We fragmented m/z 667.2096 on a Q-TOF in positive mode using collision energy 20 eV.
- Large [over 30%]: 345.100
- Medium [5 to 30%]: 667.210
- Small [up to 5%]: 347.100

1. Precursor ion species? [2M+Na]+
2. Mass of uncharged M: 322.1100
3. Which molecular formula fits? C14H18N4O3S
